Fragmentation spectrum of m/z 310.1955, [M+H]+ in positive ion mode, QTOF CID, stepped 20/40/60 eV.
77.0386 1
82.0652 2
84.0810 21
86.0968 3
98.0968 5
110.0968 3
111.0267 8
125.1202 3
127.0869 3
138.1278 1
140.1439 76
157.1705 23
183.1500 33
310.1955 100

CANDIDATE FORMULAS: C13H28FN3O2S (-1.3 ppm), C16H27N3OS (+2.4 ppm), C15H32ClNOS (-3.5 ppm); 16 CHNOPSFCl formulas within 10 ppm
FORMULA: C16H27N3OS
PRECURSOR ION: C16H28N3OS+
DIAGNOSTIC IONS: 84.0810 = tetrahydropyridinium (piperidine type)
SMILES: CC(C)CN1CCC(NC(=O)NCCc2ccsc2)CC1
